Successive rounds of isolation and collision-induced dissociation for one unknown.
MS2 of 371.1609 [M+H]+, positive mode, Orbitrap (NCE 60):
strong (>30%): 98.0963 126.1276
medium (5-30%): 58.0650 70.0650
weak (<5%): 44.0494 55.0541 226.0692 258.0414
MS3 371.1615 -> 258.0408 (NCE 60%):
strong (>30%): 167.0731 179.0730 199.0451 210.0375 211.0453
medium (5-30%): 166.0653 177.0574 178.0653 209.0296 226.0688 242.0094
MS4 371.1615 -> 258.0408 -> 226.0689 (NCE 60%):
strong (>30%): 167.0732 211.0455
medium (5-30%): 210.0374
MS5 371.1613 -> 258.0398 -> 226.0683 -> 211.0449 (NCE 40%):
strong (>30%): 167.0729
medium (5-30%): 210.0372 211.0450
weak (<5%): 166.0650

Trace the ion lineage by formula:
C21H27N2S2+ -(C7H15N)-> C14H12NS2+ -(S)-> C14H12NS+ -(CH3)-> C13H9NS+
formula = C21H26N2S2
smiles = C1(CCN2c3ccccc3Sc3ccc(SC)cc32)CCCCN1C
name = thioridazine
